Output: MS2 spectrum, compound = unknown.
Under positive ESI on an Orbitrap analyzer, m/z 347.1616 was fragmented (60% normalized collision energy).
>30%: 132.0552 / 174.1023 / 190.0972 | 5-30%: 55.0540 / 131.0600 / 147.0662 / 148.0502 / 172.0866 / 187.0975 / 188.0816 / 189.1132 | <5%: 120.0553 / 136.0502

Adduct [M+H]+ -> M = 347.1616 - 1.0073 = 346.1543 Da
Note: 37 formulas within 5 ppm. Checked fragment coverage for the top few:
C19H18N6O +0.3 ppm, 100%
C16H19FN6O2 -3.0 ppm, 100%
C17H23N4O2P -4.4 ppm, 100%
Parsimony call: C19H18N6O (+0.3 ppm, RDBE 14) beats C16H19FN6O2, which covers the fragments equally but needs more heteroatom kinds.
Product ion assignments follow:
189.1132 C10H13N4+, loss of C9H6N2O
187.0975 C10H11N4+, loss of C9H8N2O
148.0502 C7H6N3O+, loss of C12H13N3
147.0662 C7H7N4+, loss of C12H12N2O
132.0552 C7H6N3+, loss of C12H13N3O
131.0600 C8H7N2+, loss of C11H12N4O
120.0553 C6H6N3+, loss of C13H13N3O
55.0540 C4H7+, loss of C15H12N6O
Candidate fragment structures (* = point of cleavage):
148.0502 *c1cc(-c2noc(*)n2)ccn1
131.0600 *Cc1c[nH]c2ncccc12
55.0540 *CCCC*
Pretty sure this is c1cnc2[nH]cc(Cc3nc(-c4ccnc(N5CCCC5)c4)no3)c2c1 - formula checks out as C19H18N6O.
